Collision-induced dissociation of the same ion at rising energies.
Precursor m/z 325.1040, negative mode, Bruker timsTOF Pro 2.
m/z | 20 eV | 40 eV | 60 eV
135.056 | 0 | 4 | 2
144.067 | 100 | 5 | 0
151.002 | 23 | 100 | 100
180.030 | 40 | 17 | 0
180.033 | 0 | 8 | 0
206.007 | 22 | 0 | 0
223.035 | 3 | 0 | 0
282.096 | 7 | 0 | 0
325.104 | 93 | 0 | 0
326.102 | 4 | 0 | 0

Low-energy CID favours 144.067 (C6H10NO3-), whereas high-energy CID favours 151.002 (C8H4FS-).
ADDUCT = [M-H]-
FORMULA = C15H19FN2O3S
SMILES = C(=O)(NCc1cc2cc(F)ccc2s1)NC(CO)CCOC
